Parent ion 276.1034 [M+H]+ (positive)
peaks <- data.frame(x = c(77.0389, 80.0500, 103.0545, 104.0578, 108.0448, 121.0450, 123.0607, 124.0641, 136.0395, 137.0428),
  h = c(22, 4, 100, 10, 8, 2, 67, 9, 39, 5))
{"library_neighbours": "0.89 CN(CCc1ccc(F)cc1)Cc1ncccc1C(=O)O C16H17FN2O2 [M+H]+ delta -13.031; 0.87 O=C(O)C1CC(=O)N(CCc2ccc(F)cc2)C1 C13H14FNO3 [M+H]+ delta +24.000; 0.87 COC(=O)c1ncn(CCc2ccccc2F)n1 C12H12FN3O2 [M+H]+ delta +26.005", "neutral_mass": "275.0958", "formula": "C15H14FNO3", "precursor_ion": "C15H15FNO3+", "fragments": "136.0395 C7H6NO2+, 123.0607 C8H8F+, 103.0545 C8H7+", "smiles": "Cc1ccc(C(=O)OCCc2ccc(F)cc2)c(=O)[nH]1", "instrument": "Bruker timsTOF Pro 2", "collision_energy": "40 eV", "ccs": "160.0"}
